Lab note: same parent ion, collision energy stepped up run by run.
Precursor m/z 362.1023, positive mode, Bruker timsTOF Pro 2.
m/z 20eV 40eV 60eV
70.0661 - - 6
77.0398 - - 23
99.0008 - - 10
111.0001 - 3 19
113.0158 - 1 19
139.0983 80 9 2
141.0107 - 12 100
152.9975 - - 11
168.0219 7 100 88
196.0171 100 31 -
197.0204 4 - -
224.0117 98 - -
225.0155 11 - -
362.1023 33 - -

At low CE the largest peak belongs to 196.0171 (C9H7ClNO2+); by high CE, 141.0107 (C7H6ClO+) is largest.
The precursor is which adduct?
[M+H]+
Deduce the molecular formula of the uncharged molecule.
C16H16ClN5O3
Putative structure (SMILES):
O=C(CN1C(=O)COc2ccc(Cl)cc21)N1CCC(n2cncn2)C1
